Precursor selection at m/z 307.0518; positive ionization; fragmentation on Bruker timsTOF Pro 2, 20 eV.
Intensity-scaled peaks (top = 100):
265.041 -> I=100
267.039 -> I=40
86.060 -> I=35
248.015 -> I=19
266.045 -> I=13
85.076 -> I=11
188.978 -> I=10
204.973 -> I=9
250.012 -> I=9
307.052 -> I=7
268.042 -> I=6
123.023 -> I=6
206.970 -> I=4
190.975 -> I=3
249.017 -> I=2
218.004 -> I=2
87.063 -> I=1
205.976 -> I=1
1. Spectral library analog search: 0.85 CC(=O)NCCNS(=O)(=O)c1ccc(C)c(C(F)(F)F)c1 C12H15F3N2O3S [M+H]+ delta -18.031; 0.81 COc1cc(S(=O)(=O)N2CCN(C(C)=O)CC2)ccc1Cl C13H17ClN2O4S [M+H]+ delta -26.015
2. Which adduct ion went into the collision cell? [M+H]+
3. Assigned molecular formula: C11H15ClN2O4S
4. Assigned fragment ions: 265.041 C9H14ClN2O3S+; 248.015 C9H11ClNO3S+; 204.973 C7H6ClO3S+; 188.978 C7H6ClO2S+; 86.060 C4H8NO+; 85.076 C4H9N2+
5. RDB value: 5
6. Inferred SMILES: COc1ccc(S(=O)(=O)NCCNC(C)=O)cc1Cl
